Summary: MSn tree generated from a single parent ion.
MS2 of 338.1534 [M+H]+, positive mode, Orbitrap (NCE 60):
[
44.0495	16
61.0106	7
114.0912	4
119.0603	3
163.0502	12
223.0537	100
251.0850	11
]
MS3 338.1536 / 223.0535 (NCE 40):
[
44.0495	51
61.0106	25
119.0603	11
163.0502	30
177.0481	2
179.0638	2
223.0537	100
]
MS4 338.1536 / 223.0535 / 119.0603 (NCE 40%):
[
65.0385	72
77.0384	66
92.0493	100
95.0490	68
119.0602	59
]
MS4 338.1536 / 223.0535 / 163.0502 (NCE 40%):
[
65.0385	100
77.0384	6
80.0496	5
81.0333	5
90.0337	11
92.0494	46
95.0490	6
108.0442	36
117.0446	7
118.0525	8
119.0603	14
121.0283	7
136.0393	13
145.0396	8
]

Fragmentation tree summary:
C16H24N3O3S+, minus C6H13NO gives C10H11N2O2S+, minus C2H4S gives C8H7N2O2+
MolecularFormula:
C16H23N3O3S
What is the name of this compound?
ethyl 4-({[2-(morpholin-4-yl)ethyl]carbamothioyl}amino)benzoate
Structure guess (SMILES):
CCOC(=O)c1ccc(NC(=S)NCCN2CCOCC2)cc1
